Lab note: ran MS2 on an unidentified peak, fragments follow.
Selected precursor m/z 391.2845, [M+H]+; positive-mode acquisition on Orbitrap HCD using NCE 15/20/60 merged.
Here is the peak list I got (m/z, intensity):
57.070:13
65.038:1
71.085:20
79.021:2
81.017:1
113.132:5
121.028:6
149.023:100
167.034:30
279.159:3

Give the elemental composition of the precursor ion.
C24H39O4+
Which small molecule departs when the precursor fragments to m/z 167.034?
C16H32
What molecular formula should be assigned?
C24H38O4
What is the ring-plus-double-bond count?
6
What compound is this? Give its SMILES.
C(CCCCCC)COC(=O)c1ccccc1C(=O)OCCCCCCCC
State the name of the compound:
Dioctyl phthalate
